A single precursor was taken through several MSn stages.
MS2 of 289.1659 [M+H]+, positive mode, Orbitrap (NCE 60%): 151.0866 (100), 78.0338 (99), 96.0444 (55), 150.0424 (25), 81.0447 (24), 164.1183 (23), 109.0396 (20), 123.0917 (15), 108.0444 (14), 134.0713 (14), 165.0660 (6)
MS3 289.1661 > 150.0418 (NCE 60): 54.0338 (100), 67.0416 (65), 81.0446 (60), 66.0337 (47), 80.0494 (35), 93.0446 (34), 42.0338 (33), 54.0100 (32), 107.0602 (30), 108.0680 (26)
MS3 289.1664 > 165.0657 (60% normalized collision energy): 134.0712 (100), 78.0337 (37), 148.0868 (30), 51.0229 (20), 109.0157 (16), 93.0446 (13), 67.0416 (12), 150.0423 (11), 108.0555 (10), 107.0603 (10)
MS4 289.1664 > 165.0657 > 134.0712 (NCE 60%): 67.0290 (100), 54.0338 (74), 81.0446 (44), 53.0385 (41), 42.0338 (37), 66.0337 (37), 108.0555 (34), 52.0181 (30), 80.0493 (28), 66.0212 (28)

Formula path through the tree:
C15H21N4O2+ -(C8H15N2)-> C7H6N2O2+
C15H21N4O2+ -(C7H12N2)-> C8H9N2O2+
formula	C15H20N4O2
smiles	COc1cccnc1N(C)C(=O)c1cc(C(C)C)nn1C
